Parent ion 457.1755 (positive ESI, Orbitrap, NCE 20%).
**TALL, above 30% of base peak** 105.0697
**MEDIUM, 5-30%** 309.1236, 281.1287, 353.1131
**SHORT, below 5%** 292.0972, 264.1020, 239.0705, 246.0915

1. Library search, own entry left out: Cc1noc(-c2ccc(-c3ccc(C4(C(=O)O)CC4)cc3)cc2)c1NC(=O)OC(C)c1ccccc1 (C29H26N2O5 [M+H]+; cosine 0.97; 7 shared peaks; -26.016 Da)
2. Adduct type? [M+H]+
3. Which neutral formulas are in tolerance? C27H24N2O5 (-0.7 ppm), C19H32Cl2F2N4S (-2.3 ppm), C20H29FN4O3S2 (+3.8 ppm), C17H34Cl2N6S2 (+4.1 ppm), C13H30F2N4O9S (-4.2 ppm); 127 CHNOPSFCl formulas within 5 ppm
4. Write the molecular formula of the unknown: C27H24N2O5
5. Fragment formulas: 353.1131 C19H17N2O5+, 309.1236 C18H17N2O3+, 292.0972 C18H14NO3+, 281.1287 C17H17N2O2+, 105.0697 C8H9+
6. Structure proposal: Cc1noc(-c2ccc(-c3ccc(CC(=O)O)cc3)cc2)c1NC(=O)OC(C)c1ccccc1
